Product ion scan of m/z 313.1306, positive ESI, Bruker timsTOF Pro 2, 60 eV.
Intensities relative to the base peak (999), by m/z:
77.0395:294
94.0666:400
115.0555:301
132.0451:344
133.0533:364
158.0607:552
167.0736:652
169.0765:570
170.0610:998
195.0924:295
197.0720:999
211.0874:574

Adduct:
[M+H]+
Calculate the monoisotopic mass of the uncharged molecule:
312.1222
Deduce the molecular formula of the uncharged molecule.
C16H16N4O3
Assigned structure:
CCn1nnc(C)c1C=C(CC(=O)O)c1nc2ccccc2o1
